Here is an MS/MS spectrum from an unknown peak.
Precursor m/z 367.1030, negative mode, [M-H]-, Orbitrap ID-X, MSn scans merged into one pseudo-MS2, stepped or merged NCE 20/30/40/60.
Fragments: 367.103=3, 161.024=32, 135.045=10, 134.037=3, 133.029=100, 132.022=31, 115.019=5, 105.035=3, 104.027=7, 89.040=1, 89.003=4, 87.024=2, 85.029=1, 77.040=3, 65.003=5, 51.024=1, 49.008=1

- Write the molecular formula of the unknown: C17H20O9
- Any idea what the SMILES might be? COC(=O)C1(O)CC(O)C(O)C(OC(=O)C=Cc2ccc(O)c(O)c2)C1
